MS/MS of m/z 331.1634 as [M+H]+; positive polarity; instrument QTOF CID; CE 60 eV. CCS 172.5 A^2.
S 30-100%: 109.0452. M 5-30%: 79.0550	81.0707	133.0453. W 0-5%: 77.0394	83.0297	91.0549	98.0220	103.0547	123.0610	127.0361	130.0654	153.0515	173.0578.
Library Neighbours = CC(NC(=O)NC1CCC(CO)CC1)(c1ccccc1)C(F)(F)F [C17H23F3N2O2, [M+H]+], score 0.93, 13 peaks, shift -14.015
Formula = C16H21F3N2O2
Precursor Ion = C16H22F3N2O2+
Rdbe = 6
Smiles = O=C(NC1CCC(O)CC1)NC(Cc1ccccc1)C(F)(F)F
